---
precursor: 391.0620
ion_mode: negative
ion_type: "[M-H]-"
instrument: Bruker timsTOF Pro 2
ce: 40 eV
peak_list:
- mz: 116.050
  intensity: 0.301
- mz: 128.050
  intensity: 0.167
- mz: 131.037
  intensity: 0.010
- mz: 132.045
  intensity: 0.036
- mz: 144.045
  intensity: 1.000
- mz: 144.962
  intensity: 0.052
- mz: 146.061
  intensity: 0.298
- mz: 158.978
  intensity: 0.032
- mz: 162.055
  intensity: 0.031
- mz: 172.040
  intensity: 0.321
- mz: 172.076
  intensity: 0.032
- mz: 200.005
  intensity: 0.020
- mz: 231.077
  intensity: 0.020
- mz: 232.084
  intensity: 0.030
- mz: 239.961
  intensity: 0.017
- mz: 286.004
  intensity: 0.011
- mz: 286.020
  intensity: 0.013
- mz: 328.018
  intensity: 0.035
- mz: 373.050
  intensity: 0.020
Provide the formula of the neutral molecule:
C19H18Cl2N2O3
Structure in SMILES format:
O=C1Nc2ccccc2C1CC(=O)N(CCO)Cc1ccc(Cl)c(Cl)c1
